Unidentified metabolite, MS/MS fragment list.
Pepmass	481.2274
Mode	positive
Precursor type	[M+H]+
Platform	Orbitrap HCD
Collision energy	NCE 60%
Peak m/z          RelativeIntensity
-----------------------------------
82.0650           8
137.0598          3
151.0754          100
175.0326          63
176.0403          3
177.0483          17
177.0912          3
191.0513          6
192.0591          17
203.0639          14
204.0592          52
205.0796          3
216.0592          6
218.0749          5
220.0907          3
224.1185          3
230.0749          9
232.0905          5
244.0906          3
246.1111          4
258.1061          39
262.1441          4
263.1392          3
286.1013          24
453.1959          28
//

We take [M+H]+, so the intact neutral weighs 481.2274 - 1.0073 = 480.2201 Da.
Accurate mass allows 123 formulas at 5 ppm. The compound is C26H32N4O3S (+1.3 ppm, 13 rings plus double bonds).
Peak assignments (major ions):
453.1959 C24H29N4O3S+, loss of ethylene (C2H4)
258.1061 C14H16N3S+, loss of C12H17NO3
204.0592 C10H10N3S+, loss of C16H23NO3
175.0326 C9H7N2S+, loss of C17H26N2O3
151.0754 C9H11O2+, loss of C17H22N4OS
Annotated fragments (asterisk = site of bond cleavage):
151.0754 *Cc1cc(OC)cc(OC)c1
The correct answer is 1-{2-CYCLOBUTYL-5-METHYLTHIENO[3,4-D]PYRIMIDIN-4-YL}-N-[(3,5-DIMETHOXYPHENYL)METHYL]PIPERIDINE-4-CARBOXAMIDE, C26H32N4O3S, SMILES COc1cc(CNC(=O)C2CCN(c3nc(C4CCC4)nc4csc(C)c34)CC2)cc(OC)c1.
